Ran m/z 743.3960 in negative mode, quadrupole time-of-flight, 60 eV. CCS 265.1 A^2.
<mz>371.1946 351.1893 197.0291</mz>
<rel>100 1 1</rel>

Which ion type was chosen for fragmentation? [2M-H]-. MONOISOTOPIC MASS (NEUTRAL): 372.2025. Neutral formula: C19H27F3N2O2. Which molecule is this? N-[2-(3-ethylpiperidin-1-yl)-2-methylpropyl]-5-hydroxy-2-(trifluoromethyl)benzamide. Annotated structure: CC(C)(CNC(=O)c1cc(O)ccc1C(F)(F)F)N1CCCC(CC)C1.
